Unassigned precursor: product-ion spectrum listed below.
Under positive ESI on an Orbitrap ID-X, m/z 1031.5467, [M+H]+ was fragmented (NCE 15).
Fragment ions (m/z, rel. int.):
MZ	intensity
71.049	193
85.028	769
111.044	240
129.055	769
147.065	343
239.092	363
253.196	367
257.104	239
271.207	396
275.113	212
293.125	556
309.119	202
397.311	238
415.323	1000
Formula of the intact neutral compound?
C51H82O21
Give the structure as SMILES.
CC1=C(CCC(C)COC2OC(CO)C(O)C(O)C2O)OC2CC3C4CC=C5CC(OC6OC(CO)C(OC7OC(C)C(O)C(O)C7O)C(O)C6OC6OC(C)C(O)C(O)C6O)CCC5(C)C4CCC3(C)C12
Molecule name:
Pseudoprotodioscin
Organisms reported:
Smilax china, Dioscorea panthaica, Smilax stans, Asparagus cochinchinensis and 7 more
